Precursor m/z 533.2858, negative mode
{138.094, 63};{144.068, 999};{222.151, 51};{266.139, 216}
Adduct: [2M-H]-
Formula: C14H21NO4
Fragments: 266.139 C14H20NO4-; 144.068 C6H10NO3-; 138.094 C8H12NO-
Rdbe: 5
Smiles: C(=O)(O)C1(NC(=O)CC2=CCCCC2)CCOCC1
Instrument: Bruker timsTOF Pro 2
Collision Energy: 60 eV
Ccs: 227.2
